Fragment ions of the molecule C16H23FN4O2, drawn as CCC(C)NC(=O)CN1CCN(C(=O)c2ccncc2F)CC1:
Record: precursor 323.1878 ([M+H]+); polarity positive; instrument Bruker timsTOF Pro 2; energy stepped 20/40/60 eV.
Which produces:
{76.0190, 3}; {96.0250, 18}; {98.0844, 6}; {99.0922, 6}; {124.0199, 57}; {167.0623, 17}; {193.0780, 32}; {222.1049, 100}; {323.1890, 39}
CCS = 184.9
